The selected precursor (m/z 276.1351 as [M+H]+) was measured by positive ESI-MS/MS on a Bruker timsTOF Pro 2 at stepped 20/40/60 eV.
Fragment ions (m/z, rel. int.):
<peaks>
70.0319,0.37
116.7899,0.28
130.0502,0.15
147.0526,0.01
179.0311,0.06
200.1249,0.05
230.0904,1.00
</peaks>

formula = C14H17N3O3
groups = pyridine
name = 6-[5-(1-ethoxycyclopentyl)-1,2,4-oxadiazol-3-yl]-1,2-dihydropyridin-2-one
smiles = CCOC1(c2nc(-c3cccc(=O)[nH]3)no2)CCCC1
